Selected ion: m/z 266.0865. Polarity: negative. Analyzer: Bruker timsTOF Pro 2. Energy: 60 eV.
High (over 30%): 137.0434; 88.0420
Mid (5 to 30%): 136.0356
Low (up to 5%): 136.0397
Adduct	[M-H]-
Candidate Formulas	C13H15ClFN3 (-0.3 ppm), C8H12F3N5O2 (-2.0 ppm), C13H17NO3S (+3.2 ppm), C8H18ClN5OS (+6.4 ppm), C12H20Cl2FN (-7.1 ppm); 17 CHNOPSFCl formulas within 10 ppm
Formula	C13H17NO3S
Smiles	Cc1ccc(SCC(=O)NC(C)C(=O)O)c(C)c1
